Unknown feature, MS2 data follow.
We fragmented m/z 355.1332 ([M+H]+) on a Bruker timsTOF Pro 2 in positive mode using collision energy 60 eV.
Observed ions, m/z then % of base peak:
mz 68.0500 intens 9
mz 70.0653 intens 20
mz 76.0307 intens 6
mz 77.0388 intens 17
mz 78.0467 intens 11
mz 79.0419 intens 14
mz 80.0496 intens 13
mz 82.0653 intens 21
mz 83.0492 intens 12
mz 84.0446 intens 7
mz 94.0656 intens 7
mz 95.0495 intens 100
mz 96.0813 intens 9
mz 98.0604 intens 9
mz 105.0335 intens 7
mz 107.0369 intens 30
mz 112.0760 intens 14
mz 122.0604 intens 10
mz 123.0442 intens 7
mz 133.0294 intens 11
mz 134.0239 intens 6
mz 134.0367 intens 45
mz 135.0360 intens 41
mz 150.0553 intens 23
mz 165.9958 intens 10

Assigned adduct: [M+H]+. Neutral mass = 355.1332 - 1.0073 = 354.1259 Da.
87 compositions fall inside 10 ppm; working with C16H22N2O5S (+2.8 ppm; RDBE 7).
Working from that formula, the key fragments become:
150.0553 C8H8NO2+, loss of C8H15NO3S
135.0360 C4H9NO2S+, loss of C12H14NO3
134.0367 C8H6O2+, loss of C8H17N2O3S
107.0369 C6H5NO+, loss of C10H18NO4S
95.0495 C6H7O+, loss of C10H16N2O4S
82.0653 C5H8N+, loss of C11H15NO5S
70.0653 C4H8N+, loss of C12H15NO5S
Substructures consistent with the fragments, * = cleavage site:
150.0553 *c1ccc(OC)c(C(N)=O)c1
135.0360 *CN(C1CC1)S(*)(=O)=O
134.0367 *C(=O)c1cc(*)ccc1OC
70.0653 *CN(*)C1CC1
Note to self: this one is c1(C(N)=O)cc(S(=O)(=O)N(CC2CCOC2)C2CC2)ccc1OC, C16H22N2O5S.
